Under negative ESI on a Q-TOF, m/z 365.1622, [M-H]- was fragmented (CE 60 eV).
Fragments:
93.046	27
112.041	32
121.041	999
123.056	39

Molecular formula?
C20H22N4O3
List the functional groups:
amide; lactam; benzene ring; pyrimidine
Any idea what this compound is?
1-methyl-5-{4-oxo-3H,4H,5H,6H,7H,8H-pyrido[4,3-d]pyrimidine-6-carbonyl}-6-phenylpiperidin-2-one
Please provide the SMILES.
CN1C(=O)CCC(C(=O)N2CCc3nc[nH]c(=O)c3C2)C1c1ccccc1
